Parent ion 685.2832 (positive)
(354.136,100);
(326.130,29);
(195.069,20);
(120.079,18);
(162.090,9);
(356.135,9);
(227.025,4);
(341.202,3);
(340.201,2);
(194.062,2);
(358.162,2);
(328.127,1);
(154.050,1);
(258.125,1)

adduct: [2M+Na]+
neutral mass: 331.1467
formula: C16H21N5OS
fragments: 354.136 C16H21N5NaOS+, 162.090 C8H13NNaO+, 120.079 C6H11NNa+
groups: amide; thioether; benzene ring
smiles: Cc1cccc(-n2nnnc2SCC(=O)N2CCCCCC2)c1
instrument: Bruker timsTOF Pro 2
collision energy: 20/40/60 eV combined
ccs: 263.2
